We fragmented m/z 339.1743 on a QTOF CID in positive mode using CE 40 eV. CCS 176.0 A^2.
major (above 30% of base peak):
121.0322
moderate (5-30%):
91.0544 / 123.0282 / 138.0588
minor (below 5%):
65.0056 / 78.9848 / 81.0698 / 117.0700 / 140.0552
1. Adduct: [M+H]+
2. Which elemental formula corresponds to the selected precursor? C17H27N2O3S+
3. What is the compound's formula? C17H26N2O3S
4. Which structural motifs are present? urea, benzene ring
5. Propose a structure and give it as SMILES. CS(=O)(=O)CCCNC(=O)NC1CCCC1Cc1ccccc1
